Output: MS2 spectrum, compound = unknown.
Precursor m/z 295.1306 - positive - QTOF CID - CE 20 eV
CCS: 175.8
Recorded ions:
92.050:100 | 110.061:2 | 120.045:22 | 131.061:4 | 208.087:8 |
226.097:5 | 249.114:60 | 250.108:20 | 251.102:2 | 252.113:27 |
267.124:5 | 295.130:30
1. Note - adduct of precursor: [M+H]+
2. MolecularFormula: C15H14N6O
3. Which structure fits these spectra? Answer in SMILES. c1cc(C)nc(C(=O)Nc2cccc(-n3nnnc3C)c2)c1
